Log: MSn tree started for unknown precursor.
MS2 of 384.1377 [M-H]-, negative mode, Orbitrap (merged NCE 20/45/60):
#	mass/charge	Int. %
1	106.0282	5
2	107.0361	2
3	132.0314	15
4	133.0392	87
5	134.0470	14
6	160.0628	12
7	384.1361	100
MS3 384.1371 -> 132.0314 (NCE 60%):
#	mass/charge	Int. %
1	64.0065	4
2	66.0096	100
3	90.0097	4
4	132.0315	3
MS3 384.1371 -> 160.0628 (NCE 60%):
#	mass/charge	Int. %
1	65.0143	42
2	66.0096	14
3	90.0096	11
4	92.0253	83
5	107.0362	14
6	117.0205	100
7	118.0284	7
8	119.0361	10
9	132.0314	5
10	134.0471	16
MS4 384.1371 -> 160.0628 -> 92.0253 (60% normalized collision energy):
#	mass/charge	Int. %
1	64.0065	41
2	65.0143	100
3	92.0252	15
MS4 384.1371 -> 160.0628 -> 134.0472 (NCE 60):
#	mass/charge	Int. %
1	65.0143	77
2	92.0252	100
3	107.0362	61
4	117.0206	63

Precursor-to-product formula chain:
C21H15FN7- -(C16H13FN2)-> C5H2N5-
C21H15FN7- -(C14H9FN2)-> C7H6N5- -(C2H2)-> C5H4N5-
Question: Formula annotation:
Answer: C21H16FN7
Question: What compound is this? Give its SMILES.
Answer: CC(Nc1ncnc2nc[nH]c12)c1cc2ccc(F)cc2nc1-c1ccccn1
